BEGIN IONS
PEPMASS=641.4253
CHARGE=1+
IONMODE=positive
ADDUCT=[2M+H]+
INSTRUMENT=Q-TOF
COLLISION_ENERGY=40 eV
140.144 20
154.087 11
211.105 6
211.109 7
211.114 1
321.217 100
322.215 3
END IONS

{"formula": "C18H28N2O3", "groups": "amide; methoxy; secondary amine; benzene ring", "smiles": "COc1cc(NC(=O)CNC2CCC(C)C(C)C2)cc(OC)c1"}
